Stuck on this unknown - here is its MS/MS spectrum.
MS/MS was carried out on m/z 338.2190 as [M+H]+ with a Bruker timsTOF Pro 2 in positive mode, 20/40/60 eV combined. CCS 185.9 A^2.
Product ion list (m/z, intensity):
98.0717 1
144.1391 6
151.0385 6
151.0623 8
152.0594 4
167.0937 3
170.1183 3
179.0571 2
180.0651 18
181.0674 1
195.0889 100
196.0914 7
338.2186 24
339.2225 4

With [M+H]+ as the ion type, we get M = 338.2190 - 1.0073 = 337.2117.
16 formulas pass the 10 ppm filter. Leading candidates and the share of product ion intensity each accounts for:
C16H27N5O3 +1.0 ppm, 92%
C14H29F2N5S +1.6 ppm, 78%
C16H35NO2S2 +2.4 ppm, 84%
C13H28FN5O4 -2.4 ppm, 77%
C11H28ClN9O +3.5 ppm, 86%
m/z 170.1183: C9H16NO2+ (C16H27N5O3); unassigned (C11H28ClN9O).
On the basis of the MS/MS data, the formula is C16H27N5O3 (+1.0 ppm; 6 rings and double bonds).
Can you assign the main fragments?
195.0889 C8H11N4O2+, loss of C8H17NO
167.0937 C7H11N4O+, loss of C9H17NO2
151.0623 C6H7N4O+, loss of C10H21NO2
144.1391 C8H18NO+, loss of C8H10N4O2
Identified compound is 2-tert-butyl-N-[4-(dimethylamino)-6-methoxypyrimidin-5-yl]morpholine-4-carboxamide; C16H27N5O3; COc1ncnc(N(C)C)c1NC(=O)N1CCOC(C(C)(C)C)C1
Stereochemistry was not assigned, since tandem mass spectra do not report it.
